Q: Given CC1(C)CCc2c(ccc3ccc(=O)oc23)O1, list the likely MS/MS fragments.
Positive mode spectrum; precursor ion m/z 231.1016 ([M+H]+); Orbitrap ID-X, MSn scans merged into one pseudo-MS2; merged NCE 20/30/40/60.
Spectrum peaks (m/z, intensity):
65.0385 59 C5H5+
91.0541 93 C7H7+
119.0490 19 C8H7O+
147.0439 32 C9H7O2+
175.0390 100 C10H7O3+
231.1016 40 C14H15O3+
